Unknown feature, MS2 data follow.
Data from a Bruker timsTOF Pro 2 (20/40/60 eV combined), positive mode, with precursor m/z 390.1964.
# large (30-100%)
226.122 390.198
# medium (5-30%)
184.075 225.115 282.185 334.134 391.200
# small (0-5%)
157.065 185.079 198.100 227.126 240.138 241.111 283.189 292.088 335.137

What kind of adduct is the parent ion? [M+H]+. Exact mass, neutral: 389.1885. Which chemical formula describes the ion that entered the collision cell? C19H28N5O2S+. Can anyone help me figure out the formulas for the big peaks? 334.134 C15H20N5O2S+, 292.088 C12H14N5O2S+, 225.115 C13H13N4+. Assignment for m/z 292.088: C12H14N5O2S+. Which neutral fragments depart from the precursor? C4H8 (butene) to 334.134. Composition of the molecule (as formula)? C19H27N5O2S. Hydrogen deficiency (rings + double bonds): 9. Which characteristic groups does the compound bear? sulfonamide; benzene ring; imidazole; pyrazole. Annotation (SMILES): CCCCn1c(-c2cnn(CCC)c2)nc2cc(S(=O)(=O)N(C)C)ccc21.
